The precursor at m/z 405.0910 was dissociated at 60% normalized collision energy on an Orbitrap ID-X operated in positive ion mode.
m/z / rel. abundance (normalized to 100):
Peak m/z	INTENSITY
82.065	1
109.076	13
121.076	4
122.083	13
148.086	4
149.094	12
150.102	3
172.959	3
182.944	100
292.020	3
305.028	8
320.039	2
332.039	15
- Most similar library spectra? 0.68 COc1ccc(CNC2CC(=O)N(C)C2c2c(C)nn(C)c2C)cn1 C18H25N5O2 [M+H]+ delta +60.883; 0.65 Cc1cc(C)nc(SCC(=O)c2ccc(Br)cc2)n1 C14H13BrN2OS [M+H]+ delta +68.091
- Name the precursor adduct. [M+H]+
- Elemental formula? C18H21BrN4O2
- Major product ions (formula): 332.039 C15H15BrN3O+, 182.944 C7H4BrO+, 150.102 C8H12N3+, 149.094 C8H11N3+, 148.086 C8H10N3+, 122.083 C7H10N2+, 121.076 C7H9N2+, 109.076 C6H9N2+
- Tentative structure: c1(CNC(=O)CC)nc2c(n1C)CN(C(=O)c1cccc(Br)c1)CC2
- Compound: N-{[5-(3-BROMOBENZOYL)-3-METHYL-3H,4H,5H,6H,7H-IMIDAZO[4,5-C]PYRIDIN-2-YL]METHYL}PROPANAMIDE
